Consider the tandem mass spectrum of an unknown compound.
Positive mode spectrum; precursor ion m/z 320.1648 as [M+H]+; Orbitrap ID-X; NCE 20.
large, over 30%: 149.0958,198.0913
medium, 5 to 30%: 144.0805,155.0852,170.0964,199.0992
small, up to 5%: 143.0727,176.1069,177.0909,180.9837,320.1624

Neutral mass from [M+H]+: 320.1648 - 1.0073 = 319.1575 Da.
Note: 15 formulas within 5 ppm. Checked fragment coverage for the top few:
C21H21NO2 +0.9 ppm, 99%
C11H19F2N7O2 +2.2 ppm, 99%
C16H22ClN5 +3.6 ppm, 99%
C16H22ClN5 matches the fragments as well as C21H21NO2; still, the formula is C21H21NO2 (+0.9 ppm, RDBE 12).
Fragment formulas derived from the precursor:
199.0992 C13H13NO+, loss of C8H9O
198.0913 C13H12NO+, loss of C8H10O
177.0909 C11H13O2+, loss of C10H9N
176.1069 C11H14NO+, loss of C10H8O
170.0964 C12H12N+, loss of C9H10O2
149.0958 C10H13O+, loss of C11H9NO
144.0805 C10H10N+, loss of C11H12O2
Record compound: 2-(2,4-dimethylphenoxy)-N-(2-naphthyl)propanamide [C21H21NO2] Cc1ccc(OC(C)C(=O)Nc2ccc3ccccc3c2)c(C)c1
